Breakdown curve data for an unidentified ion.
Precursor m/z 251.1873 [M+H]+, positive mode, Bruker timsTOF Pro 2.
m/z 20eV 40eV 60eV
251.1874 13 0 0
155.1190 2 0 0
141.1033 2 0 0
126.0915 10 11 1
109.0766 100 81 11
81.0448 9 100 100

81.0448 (C4H5N2+) becomes the base peak at high energy, while 109.0766 (C6H9N2+) holds that role at low energy.
{"fragments": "126.0915 C7H12NO+; 109.0766 C6H9N2+; 81.0448 C4H5N2+", "formula": "C13H22N4O", "smiles": "CCn1nccc1CNC(C)CN1CCCC1=O"}
